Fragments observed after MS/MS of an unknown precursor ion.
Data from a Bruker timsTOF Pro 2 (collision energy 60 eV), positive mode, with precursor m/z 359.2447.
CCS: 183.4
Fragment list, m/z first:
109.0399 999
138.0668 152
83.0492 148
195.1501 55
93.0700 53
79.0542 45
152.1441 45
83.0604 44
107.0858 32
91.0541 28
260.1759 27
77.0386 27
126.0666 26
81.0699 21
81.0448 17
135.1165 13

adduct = [M+H]+
formula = C20H30N4O2
smiles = C(=O)(c1nccn1C)N1CCC2(CCCC2CNC(=O)C2CC2C)CC1
